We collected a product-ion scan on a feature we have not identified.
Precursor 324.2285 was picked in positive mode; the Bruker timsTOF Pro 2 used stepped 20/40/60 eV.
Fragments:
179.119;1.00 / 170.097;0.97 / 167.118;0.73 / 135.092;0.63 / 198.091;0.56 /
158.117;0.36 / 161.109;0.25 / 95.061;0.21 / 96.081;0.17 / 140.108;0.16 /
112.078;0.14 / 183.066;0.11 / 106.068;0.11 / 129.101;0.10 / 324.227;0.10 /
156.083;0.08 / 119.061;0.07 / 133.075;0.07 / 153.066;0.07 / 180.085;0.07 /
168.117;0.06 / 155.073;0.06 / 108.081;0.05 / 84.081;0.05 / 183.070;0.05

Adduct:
[M+H]+
Proposed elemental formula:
C17H29N3O3
What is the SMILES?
CCOC1CC(O)(CNCC2CCCOC2c2cnn(C)c2)C1
Known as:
3-ethoxy-1-[({[(2R,3S)-2-(1-methyl-1H-pyrazol-4-yl)oxan-3-yl]methyl}amino)methyl]cyclobutan-1-ol
